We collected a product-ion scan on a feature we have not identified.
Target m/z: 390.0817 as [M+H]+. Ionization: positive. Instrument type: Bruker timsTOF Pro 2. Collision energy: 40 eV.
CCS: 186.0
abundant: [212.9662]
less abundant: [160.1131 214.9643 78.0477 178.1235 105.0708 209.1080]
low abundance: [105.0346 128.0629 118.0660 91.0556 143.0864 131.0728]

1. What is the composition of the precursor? C18H21BrN3O2+
2. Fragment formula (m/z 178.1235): C11H16NO+
3. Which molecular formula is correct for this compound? C18H20BrN3O2
4. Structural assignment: CC1CN(C(=O)c2[nH]nc(C3CC3)c2Br)CC(c2ccccc2)O1
5. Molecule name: 4-(4-bromo-3-cyclopropyl-1H-pyrazole-5-carbonyl)-2-methyl-6-phenylmorpholine
